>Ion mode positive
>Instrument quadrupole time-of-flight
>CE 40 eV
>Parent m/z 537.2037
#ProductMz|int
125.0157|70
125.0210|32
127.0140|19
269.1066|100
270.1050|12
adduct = [2M+H]+
formula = C13H17ClN2O2
fragments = 125.0157 C7H6Cl+
diagnostic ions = 125.0157 = chlorobenzyl
smiles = NC1CCN(C(=O)COCc2ccccc2Cl)C1
